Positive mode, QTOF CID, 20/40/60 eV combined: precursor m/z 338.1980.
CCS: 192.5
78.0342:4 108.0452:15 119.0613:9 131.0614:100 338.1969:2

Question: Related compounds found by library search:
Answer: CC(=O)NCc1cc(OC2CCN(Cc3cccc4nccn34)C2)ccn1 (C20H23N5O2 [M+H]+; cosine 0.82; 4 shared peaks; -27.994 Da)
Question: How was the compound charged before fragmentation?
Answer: [M+H]+
Question: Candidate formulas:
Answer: C19H23N5O (+1.4 ppm), C15H31NO5S (-4.7 ppm), C13H28ClN5O3 (+7.9 ppm), C12H28N5O4P (+8.4 ppm); 24 CHNOPSFCl formulas within 10 ppm
Question: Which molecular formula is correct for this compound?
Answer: C19H23N5O
Question: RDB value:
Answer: 11
Question: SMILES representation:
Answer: Cn1cccc1C(=O)NC1CCN(Cc2cnc3ccccn23)CC1
